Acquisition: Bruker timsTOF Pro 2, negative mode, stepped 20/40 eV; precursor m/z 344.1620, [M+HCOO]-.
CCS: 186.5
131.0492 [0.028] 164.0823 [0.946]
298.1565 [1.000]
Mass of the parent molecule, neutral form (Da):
299.1634
Formulas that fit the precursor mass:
C17H21N3O2 (+1.4 ppm), C14H25ClF3N (+3.5 ppm), C10H18FN9O (+6.6 ppm), C12H27FNO4P (-7.9 ppm); 23 CHNOPSFCl formulas within 10 ppm
What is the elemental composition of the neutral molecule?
C17H21N3O2
State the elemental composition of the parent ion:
C18H22N3O4-
Main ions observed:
298.1565 C17H20N3O2-; 164.0823 C8H10N3O-
Degrees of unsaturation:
9
Elucidated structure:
C(C)(NC(=O)NC(CO)Cc1ccccc1)c1ccncc1
